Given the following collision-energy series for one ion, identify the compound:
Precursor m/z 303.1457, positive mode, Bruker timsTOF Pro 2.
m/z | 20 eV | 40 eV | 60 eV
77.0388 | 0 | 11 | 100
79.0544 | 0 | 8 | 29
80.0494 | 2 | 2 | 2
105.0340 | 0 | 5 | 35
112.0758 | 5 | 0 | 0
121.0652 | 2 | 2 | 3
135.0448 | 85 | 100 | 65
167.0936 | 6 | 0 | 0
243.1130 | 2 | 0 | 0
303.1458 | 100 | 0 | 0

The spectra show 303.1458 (C15H19N4O3+) as the strongest signal at low energy, with 77.0388 (C6H5+) taking its place at high energy.
1. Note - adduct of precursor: [M+H]+
2. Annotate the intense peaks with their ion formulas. 135.0448 C8H7O2+, 105.0340 C7H5O+, 79.0544 C6H7+, 77.0388 C6H5+
3. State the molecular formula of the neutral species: C15H18N4O3
4. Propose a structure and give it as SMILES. COC1CN(Cc2cccc3c2OCO3)CC1c1c[nH]nn1
